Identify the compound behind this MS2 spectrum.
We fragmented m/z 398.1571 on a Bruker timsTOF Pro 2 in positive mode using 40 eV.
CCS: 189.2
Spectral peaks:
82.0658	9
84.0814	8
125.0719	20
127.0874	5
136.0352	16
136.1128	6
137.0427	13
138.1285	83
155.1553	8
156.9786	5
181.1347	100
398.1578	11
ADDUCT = [M+H]+
FORMULA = C18H27N3O3S2
SMILES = C=C(C)CN1CCC(NC(=O)NC2CC(C)S(=O)(=O)c3sccc32)CC1
